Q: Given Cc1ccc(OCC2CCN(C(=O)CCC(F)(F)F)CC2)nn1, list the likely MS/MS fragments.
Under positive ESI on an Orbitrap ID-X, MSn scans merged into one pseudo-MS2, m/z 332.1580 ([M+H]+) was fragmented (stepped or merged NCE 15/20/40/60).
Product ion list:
Low (0-5%)	44.0494 / 51.0040 / 81.0695 / 332.1575
Mid (5-30%)	77.0195 / 111.0549 / 125.0207
High (30-100%)	98.0961 / 222.1099
